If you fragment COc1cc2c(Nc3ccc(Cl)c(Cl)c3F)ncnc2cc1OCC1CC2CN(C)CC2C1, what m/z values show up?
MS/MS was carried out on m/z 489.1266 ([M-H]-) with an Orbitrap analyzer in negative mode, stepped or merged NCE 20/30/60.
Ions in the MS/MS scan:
intense (above 30% of base peak)	287.9727 315.9671 330.9911 469.1192 489.1255
moderate (5-30%)	148.9911 231.0429 259.9777 295.0143 301.9882 316.9753 329.9827
faint (below 5%)	259.0374 288.9801 300.9797 331.9986
